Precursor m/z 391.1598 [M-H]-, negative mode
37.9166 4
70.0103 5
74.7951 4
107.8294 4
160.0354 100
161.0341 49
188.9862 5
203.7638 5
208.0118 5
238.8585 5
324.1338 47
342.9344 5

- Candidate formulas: C19H22F2N4O3 (+2.8 ppm), C16H29ClN4O3S (+5.6 ppm), C26H26ClF (-9.3 ppm); 115 CHNOPSFCl formulas within 10 ppm
- Molecular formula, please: C19H22F2N4O3
- Which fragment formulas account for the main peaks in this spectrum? 324.1338 C18H18N3O3-
- Calc. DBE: 10
- Detected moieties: amide; benzene ring; piperidine; pyrazole
- Can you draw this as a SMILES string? FC(F)Oc1cccc(-c2n[nH]cc2C(=O)N2CCCC(CCC(N)=O)C2)c1
- Instrument: Bruker timsTOF Pro 2
- Energy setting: 60 eV
- Collision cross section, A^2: 193.4
